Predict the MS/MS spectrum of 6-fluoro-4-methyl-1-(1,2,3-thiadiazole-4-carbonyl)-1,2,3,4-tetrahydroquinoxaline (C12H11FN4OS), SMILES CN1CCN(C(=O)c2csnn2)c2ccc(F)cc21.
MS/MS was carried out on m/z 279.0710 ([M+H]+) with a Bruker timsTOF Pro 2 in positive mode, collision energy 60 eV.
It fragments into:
strong (>30%): 110.041 151.068 165.083
medium (5-30%): 124.057 149.052 150.060 173.052 175.067
